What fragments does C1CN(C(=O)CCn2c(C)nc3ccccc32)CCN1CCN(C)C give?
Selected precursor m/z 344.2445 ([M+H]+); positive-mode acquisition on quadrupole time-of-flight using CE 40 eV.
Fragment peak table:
# High
72.0810 / 113.1075 / 124.0760 / 167.1182 / 299.1861
# Mid
70.0654 / 133.0766 / 139.0860 / 145.0763 / 153.1020 / 159.0925 / 212.1757
CCS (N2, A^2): 172.1
